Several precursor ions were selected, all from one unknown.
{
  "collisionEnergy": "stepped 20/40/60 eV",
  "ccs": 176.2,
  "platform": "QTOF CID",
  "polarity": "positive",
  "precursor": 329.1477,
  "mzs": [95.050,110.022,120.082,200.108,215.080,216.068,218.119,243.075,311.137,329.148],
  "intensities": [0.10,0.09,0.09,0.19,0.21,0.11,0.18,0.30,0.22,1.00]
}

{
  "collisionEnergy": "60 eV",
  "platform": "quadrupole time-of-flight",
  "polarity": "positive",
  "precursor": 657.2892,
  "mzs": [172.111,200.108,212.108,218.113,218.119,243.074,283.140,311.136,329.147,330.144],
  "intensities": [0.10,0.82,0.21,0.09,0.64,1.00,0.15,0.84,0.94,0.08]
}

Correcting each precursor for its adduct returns 328.1404 from 329.1477 as [M+H]+, 328.1410 from 657.2892 as [2M+H]+.
Which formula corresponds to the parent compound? C16H19F3N2O2. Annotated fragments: from the [M+H]+ precursor, 311.137 C16H18F3N2O+; 243.075 C11H10F3N2O+; 218.119 C13H16NO2+; 215.080 C10H10F3N2+; 110.022 C3H3F3N+. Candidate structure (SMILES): C1(O)(C(=O)Nc2cccc3c2CN(CC(F)(F)F)C3)CCCC1.
